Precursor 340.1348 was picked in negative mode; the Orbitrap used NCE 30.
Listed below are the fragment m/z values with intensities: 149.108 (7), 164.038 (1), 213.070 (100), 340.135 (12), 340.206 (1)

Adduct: [M-H]-
Formula: C15H23N3O4S
Smiles: Cn1cc(S(=O)(=O)N2CCCCC2C(=O)O)c(C2CCCC2)n1
